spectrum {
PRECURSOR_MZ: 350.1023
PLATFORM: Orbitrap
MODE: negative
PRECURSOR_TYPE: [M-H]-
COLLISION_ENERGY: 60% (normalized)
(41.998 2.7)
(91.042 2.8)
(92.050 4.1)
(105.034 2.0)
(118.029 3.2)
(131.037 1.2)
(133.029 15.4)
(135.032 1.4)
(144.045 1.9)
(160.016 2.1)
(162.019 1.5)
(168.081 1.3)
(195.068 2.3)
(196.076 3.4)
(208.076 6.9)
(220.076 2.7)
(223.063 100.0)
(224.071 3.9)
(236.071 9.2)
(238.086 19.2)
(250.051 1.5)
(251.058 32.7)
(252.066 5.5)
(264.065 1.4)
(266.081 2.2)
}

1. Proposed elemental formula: C20H17NO5
2. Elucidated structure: C#CCOc1ccc(C=CC(=O)Nc2ccccc2C(=O)O)cc1OC
